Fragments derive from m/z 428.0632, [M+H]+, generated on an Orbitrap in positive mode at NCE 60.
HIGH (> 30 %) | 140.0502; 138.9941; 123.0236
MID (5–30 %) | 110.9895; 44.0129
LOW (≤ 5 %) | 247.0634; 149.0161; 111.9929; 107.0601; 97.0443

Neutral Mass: 427.0558
Formula: C21H15ClFN3O2S
Rdbe: 15
Smiles: O=C(Nc1ccc(NC(=S)NC(=O)c2ccccc2F)cc1)c1cccc(Cl)c1
